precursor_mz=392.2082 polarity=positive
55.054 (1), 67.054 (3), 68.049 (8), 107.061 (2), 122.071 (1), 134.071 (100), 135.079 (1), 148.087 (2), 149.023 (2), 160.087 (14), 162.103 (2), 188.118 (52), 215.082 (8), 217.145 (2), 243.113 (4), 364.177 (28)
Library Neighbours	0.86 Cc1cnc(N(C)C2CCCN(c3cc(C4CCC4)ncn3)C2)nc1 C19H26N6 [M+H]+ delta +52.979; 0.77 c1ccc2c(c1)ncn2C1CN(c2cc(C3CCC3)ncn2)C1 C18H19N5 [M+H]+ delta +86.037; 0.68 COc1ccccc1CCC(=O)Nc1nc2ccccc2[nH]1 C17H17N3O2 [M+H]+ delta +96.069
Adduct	[M+H]+
Candidate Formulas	C22H25N5O2 (+0.3 ppm), C19H34FNO2S2 (-1.5 ppm), C21H29NO6 (+3.7 ppm), C18H33NO6S (-4.9 ppm); 33 CHNOPSFCl formulas within 5 ppm
Formula	C22H25N5O2
Fragments	364.177 C20H22N5O2+; 188.118 C11H14N3+; 134.071 C7H8N3+
Groups	imide; urea; benzene ring; piperidine; pyrimidine
Smiles	O=C1CN(C2CCN(c3cc(C4CCC4)ncn3)CC2)C(=O)N1c1ccccc1
Instrument	Orbitrap ID-X
Collision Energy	NCE 60
